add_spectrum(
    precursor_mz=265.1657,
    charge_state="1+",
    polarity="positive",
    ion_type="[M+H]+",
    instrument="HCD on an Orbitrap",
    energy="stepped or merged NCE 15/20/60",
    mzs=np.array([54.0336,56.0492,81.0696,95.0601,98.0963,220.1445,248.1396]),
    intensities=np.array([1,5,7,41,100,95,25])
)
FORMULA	C13H20N4O2
FRAGMENTS	248.1396 C13H18N3O2+, 220.1445 C12H18N3O+, 98.0963 C6H12N+, 95.0601 C5H7N2+, 81.0696 C6H9+, 56.0492 C3H6N+
GROUPS	amide; pyrazole
SMILES	Cn1cc(CC(=O)NC2(C(N)=O)CCCCC2)cn1
